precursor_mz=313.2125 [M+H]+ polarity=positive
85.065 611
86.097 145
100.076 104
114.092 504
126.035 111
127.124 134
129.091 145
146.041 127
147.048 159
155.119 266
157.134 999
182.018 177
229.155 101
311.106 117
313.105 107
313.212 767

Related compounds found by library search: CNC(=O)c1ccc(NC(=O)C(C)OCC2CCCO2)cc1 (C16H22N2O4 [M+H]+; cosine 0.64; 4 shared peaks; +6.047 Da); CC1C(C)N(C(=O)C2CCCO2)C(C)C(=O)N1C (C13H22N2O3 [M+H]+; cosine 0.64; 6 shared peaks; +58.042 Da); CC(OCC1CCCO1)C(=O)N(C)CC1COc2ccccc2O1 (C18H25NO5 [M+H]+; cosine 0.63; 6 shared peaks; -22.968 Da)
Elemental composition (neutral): C16H28N2O4
Formula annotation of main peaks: 157.134 C8H17N2O+; 155.119 C8H15N2O+; 129.091 C7H13O2+; 114.092 C6H12NO+; 85.065 C5H9O+
How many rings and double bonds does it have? 4
Substructures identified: amide, lactam, piperazine
Tentative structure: CC(OCC1CCCO1)C(=O)N1C(C)C(=O)N(C)C(C)C1C
Instrument: Bruker timsTOF Pro 2
Collision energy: 20/40/60 eV combined
Collision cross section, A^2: 174.0
